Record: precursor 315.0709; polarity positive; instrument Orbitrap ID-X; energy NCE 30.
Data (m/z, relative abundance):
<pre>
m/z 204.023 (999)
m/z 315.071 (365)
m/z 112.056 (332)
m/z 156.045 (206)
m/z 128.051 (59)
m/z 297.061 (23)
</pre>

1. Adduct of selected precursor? [M+H]+
2. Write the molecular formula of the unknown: C15H11FN4OS
3. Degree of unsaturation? 12
4. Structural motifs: amide, pyridine, thiazole, aryl fluoride
5. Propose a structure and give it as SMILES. Cc1cnc(C(=O)Nc2nc(-c3ccccn3)cs2)c(F)c1
